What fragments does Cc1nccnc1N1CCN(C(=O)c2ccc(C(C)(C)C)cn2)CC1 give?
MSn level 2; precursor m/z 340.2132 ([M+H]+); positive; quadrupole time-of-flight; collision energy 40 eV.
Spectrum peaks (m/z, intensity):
(107.086, 27) (134.097, 1000)(C9H12N+) (136.087, 312)(C7H10N3+) (152.107, 73) (161.108, 83)(C10H13N2+) (162.092, 85)(C10H12NO+) (205.134, 310)(C12H17N2O+) (231.150, 31)(C14H19N2O+) (297.171, 54)(C17H21N4O+) (322.203, 21)(C19H24N5+)
Collision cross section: 185.5
